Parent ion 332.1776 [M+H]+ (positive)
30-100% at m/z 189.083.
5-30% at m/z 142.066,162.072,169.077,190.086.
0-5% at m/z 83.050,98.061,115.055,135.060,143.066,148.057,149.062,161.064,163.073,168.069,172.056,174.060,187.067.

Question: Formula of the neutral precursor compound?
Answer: C18H22FN3O2
Question: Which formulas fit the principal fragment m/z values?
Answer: 189.083 C11H10FN2+; 174.060 C10H7FN2+; 148.057 C9H7FN+
Question: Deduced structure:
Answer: CCOCC1(C(=O)NC(C)c2ccc(-n3cccn3)c(F)c2)CC1
Question: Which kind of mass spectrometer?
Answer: Bruker timsTOF Pro 2
Question: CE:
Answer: 40 eV
Question: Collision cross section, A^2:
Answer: 185.4
